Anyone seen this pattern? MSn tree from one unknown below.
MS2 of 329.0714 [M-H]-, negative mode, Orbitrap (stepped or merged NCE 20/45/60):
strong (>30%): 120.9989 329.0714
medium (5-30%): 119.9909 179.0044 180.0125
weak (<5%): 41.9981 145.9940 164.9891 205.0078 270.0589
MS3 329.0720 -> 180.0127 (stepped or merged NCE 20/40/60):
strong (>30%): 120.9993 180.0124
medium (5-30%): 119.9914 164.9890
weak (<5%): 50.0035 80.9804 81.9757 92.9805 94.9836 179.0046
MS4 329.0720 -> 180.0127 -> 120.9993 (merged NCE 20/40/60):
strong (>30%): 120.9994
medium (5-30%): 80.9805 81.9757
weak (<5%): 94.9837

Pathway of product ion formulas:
C15H13N4O3S- -(C7H7N3O)-> C8H6NO2S- -(C2H3O2)-> C6H3NS-
formula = C15H14N4O3S
smiles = C1c2c(cnn2C)CN1C(=O)c1cc2sc(C(=O)OC)cc2[nH]1
